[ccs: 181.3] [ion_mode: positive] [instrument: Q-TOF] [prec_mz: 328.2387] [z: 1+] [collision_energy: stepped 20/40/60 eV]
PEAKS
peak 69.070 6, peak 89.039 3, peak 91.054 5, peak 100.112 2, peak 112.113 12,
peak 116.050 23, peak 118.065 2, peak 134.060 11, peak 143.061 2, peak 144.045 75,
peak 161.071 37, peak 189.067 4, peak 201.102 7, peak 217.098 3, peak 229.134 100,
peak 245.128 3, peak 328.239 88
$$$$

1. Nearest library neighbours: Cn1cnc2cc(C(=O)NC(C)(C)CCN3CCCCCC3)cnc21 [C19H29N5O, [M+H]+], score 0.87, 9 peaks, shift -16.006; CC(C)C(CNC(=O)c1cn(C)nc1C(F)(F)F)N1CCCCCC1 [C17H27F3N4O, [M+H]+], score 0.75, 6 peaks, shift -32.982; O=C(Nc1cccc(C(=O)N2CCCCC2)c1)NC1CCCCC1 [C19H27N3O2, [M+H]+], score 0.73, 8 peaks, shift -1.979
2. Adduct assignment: [M+H]+
3. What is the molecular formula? C20H29N3O
4. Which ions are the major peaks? 229.134 C14H17N2O+; 201.102 C12H13N2O+; 161.071 C9H9N2O+; 144.045 C9H6NO+; 134.060 C8H8NO+; 116.050 C8H6N+; 112.113 C7H14N+; 69.070 C5H9+
5. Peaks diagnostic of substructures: 91.054 = benzyl/tropylium
6. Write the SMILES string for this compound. CC(C)(CCN1CCCCCC1)NC(=O)c1cccc(CC#N)c1
